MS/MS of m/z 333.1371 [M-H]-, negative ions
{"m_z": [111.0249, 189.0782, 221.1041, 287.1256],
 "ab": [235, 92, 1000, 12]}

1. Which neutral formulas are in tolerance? C16H19FN4O3 (+0.8 ppm), C15H23FO7 (+4.8 ppm), C16H28ClO3P (-6.2 ppm), C14H16F2N8 (-6.7 ppm), C8H24ClFN8OS (-6.8 ppm); 54 CHNOPSFCl formulas within 10 ppm
2. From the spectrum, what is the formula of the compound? C16H19FN4O3
3. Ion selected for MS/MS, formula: C16H18FN4O3-
4. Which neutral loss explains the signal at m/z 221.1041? C6H5FO
5. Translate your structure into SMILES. COC1CC(c2ncn[nH]2)N(C(=O)CCOc2ccc(F)cc2)C1
6. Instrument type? Bruker timsTOF Pro 2
7. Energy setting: 20 eV
8. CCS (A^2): 255.1
